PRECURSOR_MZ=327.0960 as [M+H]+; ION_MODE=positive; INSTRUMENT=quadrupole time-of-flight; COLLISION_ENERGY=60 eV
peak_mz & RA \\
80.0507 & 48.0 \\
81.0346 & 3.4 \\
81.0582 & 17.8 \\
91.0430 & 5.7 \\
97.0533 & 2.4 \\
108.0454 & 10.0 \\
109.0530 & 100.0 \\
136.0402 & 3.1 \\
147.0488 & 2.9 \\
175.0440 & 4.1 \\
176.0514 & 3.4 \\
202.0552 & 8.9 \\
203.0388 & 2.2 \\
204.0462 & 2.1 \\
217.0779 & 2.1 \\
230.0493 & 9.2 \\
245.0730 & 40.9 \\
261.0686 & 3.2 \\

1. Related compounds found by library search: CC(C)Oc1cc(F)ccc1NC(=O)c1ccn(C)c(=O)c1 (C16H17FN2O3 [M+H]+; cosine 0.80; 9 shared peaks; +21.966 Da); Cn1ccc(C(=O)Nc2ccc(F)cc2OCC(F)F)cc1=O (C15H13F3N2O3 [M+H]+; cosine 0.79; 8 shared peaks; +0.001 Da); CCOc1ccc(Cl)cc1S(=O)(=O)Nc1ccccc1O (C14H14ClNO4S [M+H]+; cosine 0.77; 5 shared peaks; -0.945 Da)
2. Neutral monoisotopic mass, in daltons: 326.0878
3. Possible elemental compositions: C11H23N2O3PS2 (-0.1 ppm), C11H19ClN2O7 (+2.0 ppm), C15H13F3N2O3 (+2.7 ppm), C14H21ClF2O2S (-9.7 ppm); 81 CHNOPSFCl formulas within 10 ppm
4. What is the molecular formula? C15H13F3N2O3
5. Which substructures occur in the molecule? amide; benzene ring; pyridine; aryl fluoride
6. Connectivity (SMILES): Cn1cc(C(=O)Nc2ccc(F)cc2OCC(F)F)ccc1=O
